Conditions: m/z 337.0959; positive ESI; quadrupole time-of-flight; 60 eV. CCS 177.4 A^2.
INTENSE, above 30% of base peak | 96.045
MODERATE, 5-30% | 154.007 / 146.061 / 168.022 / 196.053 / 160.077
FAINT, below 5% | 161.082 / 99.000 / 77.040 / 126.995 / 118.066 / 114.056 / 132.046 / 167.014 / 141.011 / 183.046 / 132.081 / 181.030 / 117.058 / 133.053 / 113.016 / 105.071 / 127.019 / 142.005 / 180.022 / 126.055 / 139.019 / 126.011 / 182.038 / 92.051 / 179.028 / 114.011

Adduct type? [M+H]+. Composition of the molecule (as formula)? C16H17ClN2O4. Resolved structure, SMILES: Cc1cc(COCC(=O)N2CC(C)Oc3ccc(Cl)cc32)no1.
